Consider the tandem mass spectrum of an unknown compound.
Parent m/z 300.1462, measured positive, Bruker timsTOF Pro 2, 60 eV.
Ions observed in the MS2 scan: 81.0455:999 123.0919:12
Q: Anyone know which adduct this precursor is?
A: [M+H]+
Q: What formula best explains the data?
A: C15H17N5O2
Q: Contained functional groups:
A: nitrile, pyrazole, pyrimidine
Q: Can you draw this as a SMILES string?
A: CC(C)n1ccc(Cn2c(=O)c(C#N)cn(C3CC3)c2=O)n1
